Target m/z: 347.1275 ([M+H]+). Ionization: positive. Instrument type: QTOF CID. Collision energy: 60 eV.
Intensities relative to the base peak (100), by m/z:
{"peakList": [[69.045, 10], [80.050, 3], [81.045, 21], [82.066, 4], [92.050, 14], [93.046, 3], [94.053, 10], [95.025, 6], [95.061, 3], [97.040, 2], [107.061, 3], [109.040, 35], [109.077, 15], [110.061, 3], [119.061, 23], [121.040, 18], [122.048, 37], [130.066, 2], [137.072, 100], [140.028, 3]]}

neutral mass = 346.1197
formula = C17H19ClN4O2
smiles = CC(C)c1[nH]ncc1C(=O)NC1CCN(c2cccc(Cl)c2)C1=O
